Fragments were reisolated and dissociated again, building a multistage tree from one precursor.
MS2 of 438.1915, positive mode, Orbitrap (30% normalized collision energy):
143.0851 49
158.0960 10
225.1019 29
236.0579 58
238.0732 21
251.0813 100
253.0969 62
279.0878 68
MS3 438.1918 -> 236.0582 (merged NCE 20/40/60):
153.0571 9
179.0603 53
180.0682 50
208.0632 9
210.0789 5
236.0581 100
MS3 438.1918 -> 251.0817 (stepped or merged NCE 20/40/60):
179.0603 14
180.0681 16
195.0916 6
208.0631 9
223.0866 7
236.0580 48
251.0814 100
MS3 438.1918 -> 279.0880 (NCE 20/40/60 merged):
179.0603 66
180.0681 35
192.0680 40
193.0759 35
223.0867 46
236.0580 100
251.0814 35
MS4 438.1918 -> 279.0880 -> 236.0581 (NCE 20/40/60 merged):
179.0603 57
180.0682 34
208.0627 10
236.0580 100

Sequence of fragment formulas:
C26H24N5O2+ -(C11H13N)-> C15H11N4O2+ -(CH3N2)-> C14H8N2O2+
adduct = [M+H]+
formula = C26H23N5O2
smiles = COc1ccccc1-n1nnc(C(=O)N2CC=C(c3ccccc3)CC2)c1-c1ccccn1
